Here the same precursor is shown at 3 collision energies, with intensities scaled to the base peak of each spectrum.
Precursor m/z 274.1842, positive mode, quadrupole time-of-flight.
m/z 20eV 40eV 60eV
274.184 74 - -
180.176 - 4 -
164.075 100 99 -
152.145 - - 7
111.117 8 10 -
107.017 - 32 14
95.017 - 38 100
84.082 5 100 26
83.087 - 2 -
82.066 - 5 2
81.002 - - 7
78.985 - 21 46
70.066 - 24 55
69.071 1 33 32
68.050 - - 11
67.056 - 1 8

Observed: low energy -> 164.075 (C6H14NO2S+) base peak; high energy -> 95.017 (C2H7O2S+) base peak.
{"adduct": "[M+H]+", "fragments": "164.075 C6H14NO2S+, 107.017 C3H7O2S+, 95.017 C2H7O2S+, 84.082 C5H10N+, 78.985 CH3O2S+, 70.066 C4H8N+, 69.071 C5H9+, 68.050 C4H6N+", "formula": "C14H27NO2S", "smiles": "C1CC(N(CCS(C)(=O)=O)C2CC2)CCC1CC", "name": "N-cyclopropyl-4-ethyl-N-(2-methanesulfonylethyl)cyclohexan-1-amine"}
